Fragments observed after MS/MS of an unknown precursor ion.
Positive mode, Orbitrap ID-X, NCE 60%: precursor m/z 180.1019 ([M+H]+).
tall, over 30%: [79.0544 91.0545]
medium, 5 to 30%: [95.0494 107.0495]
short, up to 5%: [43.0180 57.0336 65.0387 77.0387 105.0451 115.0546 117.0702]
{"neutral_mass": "179.0946", "precursor_ion": "C10H14NO2+", "fragments": "115.0546 C9H7+; 91.0545 C7H7+; 79.0544 C6H7+; 77.0387 C6H5+", "diagnostic_ions": "91.0545 = benzyl/tropylium; 77.0387 = phenyl", "formula": "C10H13NO2", "rdbe": "5", "groups": "carboxylic acid, primary amine, benzene ring", "smiles": "c1ccccc1C(N)C(C)C(=O)O"}
